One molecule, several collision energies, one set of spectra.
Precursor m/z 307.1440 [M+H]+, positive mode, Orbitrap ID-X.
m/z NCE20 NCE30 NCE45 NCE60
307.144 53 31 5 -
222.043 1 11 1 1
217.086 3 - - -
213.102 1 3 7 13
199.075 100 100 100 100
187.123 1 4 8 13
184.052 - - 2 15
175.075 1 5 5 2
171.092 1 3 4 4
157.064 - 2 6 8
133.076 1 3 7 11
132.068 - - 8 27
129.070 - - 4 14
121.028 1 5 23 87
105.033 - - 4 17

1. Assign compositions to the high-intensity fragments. 213.102 C13H13N2O+, 199.075 C13H11O2+, 187.123 C12H15N2+, 184.052 C12H8O2+, 133.076 C8H9N2+, 132.068 C8H8N2+, 129.070 C10H9+, 121.028 C7H5O2+
2. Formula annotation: C19H18N2O2
3. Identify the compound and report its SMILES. Nc1ccccc1NC1=C2C(=O)c3ccccc3OC2CCC1
